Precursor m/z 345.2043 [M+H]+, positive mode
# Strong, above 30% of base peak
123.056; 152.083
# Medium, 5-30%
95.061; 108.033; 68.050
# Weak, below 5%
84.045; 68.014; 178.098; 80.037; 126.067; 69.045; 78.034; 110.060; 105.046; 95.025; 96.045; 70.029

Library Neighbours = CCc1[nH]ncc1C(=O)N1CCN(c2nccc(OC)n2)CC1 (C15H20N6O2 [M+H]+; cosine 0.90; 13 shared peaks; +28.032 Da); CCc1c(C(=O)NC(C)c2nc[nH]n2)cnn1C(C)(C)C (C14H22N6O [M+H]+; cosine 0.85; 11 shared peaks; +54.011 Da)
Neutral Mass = 344.1961
Candidate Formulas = C17H24N6O2 (+2.8 ppm), C16H28N2O6 (+6.6 ppm), C12H22F2N10 (-7.8 ppm), C10H29FN8S2 (+8.6 ppm); 38 CHNOPSFCl formulas within 10 ppm
Formula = C17H24N6O2
Smiles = CCOc1cc(C)nc(N2CCN(C(=O)c3cn[nH]c3CC)CC2)n1
Name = 4-ethoxy-2-[4-(5-ethyl-1H-pyrazole-4-carbonyl)piperazin-1-yl]-6-methylpyrimidine
Instrument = Bruker timsTOF Pro 2
Collision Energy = 60 eV
Ccs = 183.4
